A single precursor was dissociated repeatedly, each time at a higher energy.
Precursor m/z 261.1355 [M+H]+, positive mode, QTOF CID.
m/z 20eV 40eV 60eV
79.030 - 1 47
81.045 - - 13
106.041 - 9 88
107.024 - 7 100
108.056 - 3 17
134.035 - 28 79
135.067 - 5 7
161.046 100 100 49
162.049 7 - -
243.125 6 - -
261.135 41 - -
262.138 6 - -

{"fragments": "161.046 C7H5N4O+", "formula": "C13H16N4O2", "smiles": "CC(O)(C(=O)Nc1ccc2nncn2c1)C1CCC1"}
